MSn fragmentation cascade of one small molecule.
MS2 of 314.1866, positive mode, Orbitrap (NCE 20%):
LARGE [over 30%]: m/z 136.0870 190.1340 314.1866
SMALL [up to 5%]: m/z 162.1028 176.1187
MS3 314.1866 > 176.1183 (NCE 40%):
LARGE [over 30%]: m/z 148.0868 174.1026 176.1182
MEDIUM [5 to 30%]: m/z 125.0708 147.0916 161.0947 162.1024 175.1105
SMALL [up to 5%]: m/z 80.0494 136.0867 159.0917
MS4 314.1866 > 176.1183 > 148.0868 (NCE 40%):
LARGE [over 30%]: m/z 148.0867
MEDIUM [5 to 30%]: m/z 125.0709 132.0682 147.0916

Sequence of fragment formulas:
C18H24N3O2+ -(C8H10O2)-> C10H14N3+ -(C2H4)-> C8H10N3+
1. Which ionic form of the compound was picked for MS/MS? [M+H]+
2. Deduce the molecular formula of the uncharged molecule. C18H23N3O2
3. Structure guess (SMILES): COc1ccc(OC2CCN(c3ncc(C)c(C)n3)CC2)cc1
